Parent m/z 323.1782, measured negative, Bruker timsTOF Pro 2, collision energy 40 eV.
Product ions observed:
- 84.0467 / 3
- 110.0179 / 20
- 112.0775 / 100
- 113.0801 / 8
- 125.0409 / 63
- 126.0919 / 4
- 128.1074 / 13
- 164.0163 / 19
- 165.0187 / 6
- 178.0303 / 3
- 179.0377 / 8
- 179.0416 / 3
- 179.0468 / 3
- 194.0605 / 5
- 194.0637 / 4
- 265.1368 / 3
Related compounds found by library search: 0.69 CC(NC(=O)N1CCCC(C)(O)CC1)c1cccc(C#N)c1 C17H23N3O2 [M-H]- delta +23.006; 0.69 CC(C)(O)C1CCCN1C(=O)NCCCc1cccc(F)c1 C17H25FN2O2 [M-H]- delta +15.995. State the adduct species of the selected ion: [M-H]-. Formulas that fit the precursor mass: C17H25FN2O3 (+1.7 ppm), C15H30FO4P (-3.4 ppm), C17H28ClF3 (+7.1 ppm), C12H28N4O4S (+7.2 ppm), C12H23F3N6O (-9.5 ppm); 27 CHNOPSFCl formulas within 10 ppm. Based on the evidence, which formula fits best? C17H25FN2O3. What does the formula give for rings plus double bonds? 6. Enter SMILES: COc1cc(C(C)NC(=O)N2CCCC2C(C)(C)O)ccc1F.
